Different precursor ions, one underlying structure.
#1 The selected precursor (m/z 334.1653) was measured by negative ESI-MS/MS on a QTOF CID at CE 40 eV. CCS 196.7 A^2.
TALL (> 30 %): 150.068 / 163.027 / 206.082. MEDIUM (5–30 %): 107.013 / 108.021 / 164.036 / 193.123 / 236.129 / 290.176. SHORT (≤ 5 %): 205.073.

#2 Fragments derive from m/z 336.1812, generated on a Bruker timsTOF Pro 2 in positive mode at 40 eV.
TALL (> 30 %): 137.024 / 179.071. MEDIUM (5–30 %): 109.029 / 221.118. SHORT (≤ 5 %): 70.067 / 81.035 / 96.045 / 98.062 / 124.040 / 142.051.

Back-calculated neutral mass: 335.1726 from 334.1653 as [M-H]-, 335.1739 from 336.1812 as [M+H]+.
Formula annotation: C18H25NO5. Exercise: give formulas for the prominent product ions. from the [M+H]+ precursor, 221.118 C13H17O3+, 179.071 C10H11O3+, 142.051 C6H8NO3+, 109.029 C6H5O2+. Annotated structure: CCCOc1ccc(C(=O)N2CCC(C(=O)O)C2)cc1OCCC.
